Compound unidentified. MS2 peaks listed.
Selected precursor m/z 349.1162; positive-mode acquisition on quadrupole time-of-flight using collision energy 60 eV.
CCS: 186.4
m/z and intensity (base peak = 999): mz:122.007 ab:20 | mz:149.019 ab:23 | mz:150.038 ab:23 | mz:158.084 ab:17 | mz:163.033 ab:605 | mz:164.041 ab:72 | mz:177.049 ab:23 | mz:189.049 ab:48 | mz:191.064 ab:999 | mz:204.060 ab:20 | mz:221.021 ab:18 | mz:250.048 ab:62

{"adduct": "[M+H]+", "neutral_mass": "348.1079", "fragments": "250.048 C11H12N3S2+, 191.064 C10H11N2S+, 189.049 C10H9N2S+", "formula": "C16H20N4OS2", "groups": "amide, aniline nitrogen, thioether, thiophene, pyrimidine", "smiles": "n1c(SCC(=O)NCC2CC2)nc2sc3c(c2c1N)CCCC3"}
